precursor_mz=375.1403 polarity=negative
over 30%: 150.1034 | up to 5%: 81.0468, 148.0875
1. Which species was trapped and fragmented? [M-H]-
2. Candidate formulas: C19H22ClFN4O (+2.6 ppm), C18H22FN4O2P (+3.0 ppm), C17H26F2N2OS2 (+5.6 ppm); 109 CHNOPSFCl formulas within 10 ppm
3. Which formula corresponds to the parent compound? C19H22ClFN4O
4. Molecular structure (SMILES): O=C(NCC1(c2ccc(F)cc2Cl)CC1)N1CCCC(c2ccn[nH]2)C1
5. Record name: N-{[1-(2-chloro-4-fluorophenyl)cyclopropyl]methyl}-3-(1H-pyrazol-5-yl)piperidine-1-carboxamide
6. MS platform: Bruker timsTOF Pro 2
7. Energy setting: 40 eV
8. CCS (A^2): 180.9
